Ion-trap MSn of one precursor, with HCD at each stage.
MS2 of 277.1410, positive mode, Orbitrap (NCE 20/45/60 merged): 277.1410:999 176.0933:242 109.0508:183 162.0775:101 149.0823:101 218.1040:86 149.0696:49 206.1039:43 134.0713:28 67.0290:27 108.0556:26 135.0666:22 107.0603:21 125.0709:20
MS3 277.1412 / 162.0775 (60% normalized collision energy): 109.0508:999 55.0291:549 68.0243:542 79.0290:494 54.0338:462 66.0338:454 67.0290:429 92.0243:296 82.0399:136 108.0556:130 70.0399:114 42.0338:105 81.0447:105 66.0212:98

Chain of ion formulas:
C12H17N6O2+, minus C5H9NO2 gives C7H8N5+
Adduct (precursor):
[M+H]+
Chemical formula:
C12H16N6O2
Molecular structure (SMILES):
CNC(=O)C1CN(c2cc(C)nc3ncnn23)CCO1
